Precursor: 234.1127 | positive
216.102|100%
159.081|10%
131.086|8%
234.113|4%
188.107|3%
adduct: [M+H]+
neutral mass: 233.1052
candidate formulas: C13H15NO3 (+1.0 ppm), C11H17F2NS (+1.9 ppm), C6H15N7OS (-2.0 ppm), C10H16FNO4 (-3.9 ppm), C8H16ClN5O (+4.7 ppm)
formula: C13H15NO3
fragments: 216.102 C13H14NO2+; 188.107 C12H14NO+; 159.081 C11H11O+; 131.086 C10H11+
neutral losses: H2O (water) to 216.102; CH2O2 (formic acid (or H2O + CO)) to 188.107
groups: carboxylic acid; lactam; benzene ring
smiles: CN1CCC(Cc2ccccc2)(C(=O)O)C1=O
instrument: Orbitrap ID-X
collision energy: 20% (normalized)
